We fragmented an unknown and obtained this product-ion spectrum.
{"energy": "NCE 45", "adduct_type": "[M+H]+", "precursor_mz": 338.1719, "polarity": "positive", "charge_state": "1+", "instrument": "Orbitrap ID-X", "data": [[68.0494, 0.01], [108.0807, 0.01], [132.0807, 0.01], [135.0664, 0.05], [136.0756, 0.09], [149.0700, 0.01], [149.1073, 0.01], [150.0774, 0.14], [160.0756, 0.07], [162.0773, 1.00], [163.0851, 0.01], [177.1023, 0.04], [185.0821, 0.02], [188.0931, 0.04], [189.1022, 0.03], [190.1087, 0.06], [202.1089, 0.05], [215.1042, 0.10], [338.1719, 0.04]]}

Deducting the [M+H]+ adduct from the precursor gives 338.1719 - 1.0073 = 337.1646 Da.
Within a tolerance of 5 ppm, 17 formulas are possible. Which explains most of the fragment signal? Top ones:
C17H19N7O -1.4 ppm, 100%
C19H22F3NO -2.2 ppm, 17%
C12H19F4N7 +2.4 ppm, 21%
C16H23N3O5 +2.5 ppm, 21%
C14H20FN7O2 -4.8 ppm, 100%
Tied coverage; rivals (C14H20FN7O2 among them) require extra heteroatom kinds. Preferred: C17H19N7O, -1.4 ppm, RDBE 12.
Top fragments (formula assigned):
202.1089 C10H12N5+, loss of C7H8N2O
190.1087 C9H12N5+, loss of C8H8N2O
162.0773 C7H8N5+, loss of C10H12N2O
160.0756 C10H10NO+, loss of C7H10N6
150.0774 C6H8N5+, loss of C11H12N2O
Pieces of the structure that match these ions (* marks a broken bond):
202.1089 *CC1CN(c2ccc3nnc(C)n3n2)C1
190.1087 *C1CN(c2ccc3nnc(C)n3n2)C1
150.0774 *N(*)c1ccc2nnc(C)n2n1
Record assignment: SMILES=Cc1nnc2ccc(N3CC(Cn4nc5c(cc4=O)CCC5)C3)nn12; formula=C17H19N7O
